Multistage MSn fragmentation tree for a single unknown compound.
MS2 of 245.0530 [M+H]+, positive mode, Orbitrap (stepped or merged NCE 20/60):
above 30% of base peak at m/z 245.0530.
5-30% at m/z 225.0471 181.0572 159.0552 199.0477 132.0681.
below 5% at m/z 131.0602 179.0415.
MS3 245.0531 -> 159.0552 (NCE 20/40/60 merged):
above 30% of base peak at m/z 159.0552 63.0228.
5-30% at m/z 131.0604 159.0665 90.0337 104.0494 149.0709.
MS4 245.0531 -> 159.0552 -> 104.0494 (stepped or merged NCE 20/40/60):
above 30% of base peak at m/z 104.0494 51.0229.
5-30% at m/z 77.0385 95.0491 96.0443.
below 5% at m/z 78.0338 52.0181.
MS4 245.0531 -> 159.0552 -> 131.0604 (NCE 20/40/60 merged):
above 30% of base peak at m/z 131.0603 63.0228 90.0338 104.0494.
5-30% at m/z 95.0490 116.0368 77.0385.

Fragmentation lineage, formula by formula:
C10H8F3N2O2+ -(CHF3O)-> C9H7N2O+ -(C2HNO)-> C7H6N+
C10H8F3N2O2+ -(CHF3O)-> C9H7N2O+ -(CO)-> C8H7N2+
- Molecular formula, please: C10H7F3N2O2
- Tentative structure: Cn1c(C(F)(F)F)nc2cc(C(=O)O)ccc21
